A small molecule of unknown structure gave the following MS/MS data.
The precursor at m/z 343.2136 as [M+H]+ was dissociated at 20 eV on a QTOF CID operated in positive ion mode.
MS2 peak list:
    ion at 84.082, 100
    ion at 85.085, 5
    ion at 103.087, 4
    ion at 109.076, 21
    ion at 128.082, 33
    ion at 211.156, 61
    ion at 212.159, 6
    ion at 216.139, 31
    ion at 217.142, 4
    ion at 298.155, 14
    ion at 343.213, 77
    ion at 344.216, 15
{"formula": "C19H26N4O2", "smiles": "Cc1ccccc1CC(=O)N1CCCCC1c1nnc(CN(C)C)o1"}
